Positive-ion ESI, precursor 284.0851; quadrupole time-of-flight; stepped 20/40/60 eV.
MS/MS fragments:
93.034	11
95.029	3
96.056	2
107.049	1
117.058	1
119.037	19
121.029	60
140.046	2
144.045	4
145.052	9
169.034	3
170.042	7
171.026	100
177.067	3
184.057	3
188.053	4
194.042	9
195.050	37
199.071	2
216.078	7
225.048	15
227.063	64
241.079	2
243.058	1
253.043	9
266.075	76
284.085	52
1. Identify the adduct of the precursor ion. [M+H]+
2. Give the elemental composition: C12H11F2N3O3
3. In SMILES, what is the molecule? CNC(=O)Cc1noc(-c2ccc(OC(F)F)cc2)n1
